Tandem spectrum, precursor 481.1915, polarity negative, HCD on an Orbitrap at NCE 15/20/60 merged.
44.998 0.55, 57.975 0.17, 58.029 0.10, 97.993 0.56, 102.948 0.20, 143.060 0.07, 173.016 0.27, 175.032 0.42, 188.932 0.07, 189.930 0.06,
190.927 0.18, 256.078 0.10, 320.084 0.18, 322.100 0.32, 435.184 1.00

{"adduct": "[M+HCOO]-", "neutral_mass": "436.1933", "candidate_formulas": "C24H28N4O2S (0.0 ppm), C14H32ClF2N6O3P (+0.7 ppm), C17H34F2O8S (-2.2 ppm), C16H27ClF2N8O2 (+4.4 ppm); 85 CHNOPSFCl formulas within 5 ppm", "formula": "C24H28N4O2S", "groups": "amide, thioether, benzene ring, imidazole", "smiles": "Cc1ccc(CNC(=O)c2ccc(-n3ccnc3SCC(=O)NC(C)(C)C)cc2)cc1"}
